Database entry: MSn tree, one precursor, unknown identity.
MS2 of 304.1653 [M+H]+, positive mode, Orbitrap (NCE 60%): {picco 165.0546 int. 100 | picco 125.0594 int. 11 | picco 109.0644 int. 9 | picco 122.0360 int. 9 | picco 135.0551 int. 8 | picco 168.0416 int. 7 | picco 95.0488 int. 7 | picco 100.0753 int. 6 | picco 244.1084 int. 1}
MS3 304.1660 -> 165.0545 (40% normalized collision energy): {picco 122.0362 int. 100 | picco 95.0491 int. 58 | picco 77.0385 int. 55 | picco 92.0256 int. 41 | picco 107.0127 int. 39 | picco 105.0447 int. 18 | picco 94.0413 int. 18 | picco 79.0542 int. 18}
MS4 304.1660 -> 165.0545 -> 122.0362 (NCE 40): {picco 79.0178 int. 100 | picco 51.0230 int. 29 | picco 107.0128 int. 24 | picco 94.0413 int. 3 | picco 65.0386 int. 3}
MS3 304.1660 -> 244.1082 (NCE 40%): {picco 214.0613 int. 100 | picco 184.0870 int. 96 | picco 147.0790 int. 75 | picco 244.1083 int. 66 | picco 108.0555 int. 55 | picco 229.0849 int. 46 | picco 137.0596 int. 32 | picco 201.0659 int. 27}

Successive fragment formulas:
C16H22N3O3+ -(C7H13N3)-> C9H9O3+ -(C2H3O)-> C7H6O2+
C16H22N3O3+ -(C3H8O)-> C13H14N3O2+
{"formula": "C16H21N3O3", "smiles": "COc1ccc(OC)c(C(=O)Nc2cc(C)nn2C(C)C)c1"}
